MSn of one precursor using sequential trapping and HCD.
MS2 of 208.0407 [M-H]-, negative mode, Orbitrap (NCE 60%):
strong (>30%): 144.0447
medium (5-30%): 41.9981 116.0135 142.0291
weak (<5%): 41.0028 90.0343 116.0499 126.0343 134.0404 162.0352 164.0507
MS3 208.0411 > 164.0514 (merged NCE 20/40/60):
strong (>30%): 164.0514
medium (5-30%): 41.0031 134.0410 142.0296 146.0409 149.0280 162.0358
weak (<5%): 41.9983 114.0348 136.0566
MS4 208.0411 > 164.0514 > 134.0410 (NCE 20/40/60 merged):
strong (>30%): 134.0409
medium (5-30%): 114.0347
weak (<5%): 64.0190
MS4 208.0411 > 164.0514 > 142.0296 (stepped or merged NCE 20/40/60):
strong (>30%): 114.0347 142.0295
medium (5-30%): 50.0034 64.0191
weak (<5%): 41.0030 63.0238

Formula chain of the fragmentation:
C10H7FNO3- -(CO2)-> C9H7FNO- -(CH2O)-> C8H5FN-
C10H7FNO3- -(CO2)-> C9H7FNO- -(FH3)-> C9H4NO-
1. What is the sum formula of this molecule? C10H8FNO3
2. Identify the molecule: 7-fluoro-2-oxo-1,2,3,4-tetrahydroquinoline-6-carboxylic acid
3. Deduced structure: O=C1CCc2cc(C(=O)O)c(F)cc2N1
